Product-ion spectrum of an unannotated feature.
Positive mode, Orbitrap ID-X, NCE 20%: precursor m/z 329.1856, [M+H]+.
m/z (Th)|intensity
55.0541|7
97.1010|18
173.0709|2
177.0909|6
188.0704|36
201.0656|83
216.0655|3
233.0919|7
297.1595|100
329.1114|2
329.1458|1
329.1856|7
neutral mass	328.1787
precursor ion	C19H25N2O3+
fragments	297.1595 C18H21N2O2+; 201.0656 C11H9N2O2+; 188.0704 C11H10NO2+; 97.1010 C7H13+; 55.0541 C4H7+
neutral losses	CH4O (methanol) to 297.1595
formula	C19H24N2O3
rdbe	9
groups	ester; amide; methoxy; benzene ring; indole
smiles	COC(=O)c1cn(CC(=O)NC2CCCCCC2)c2ccccc12
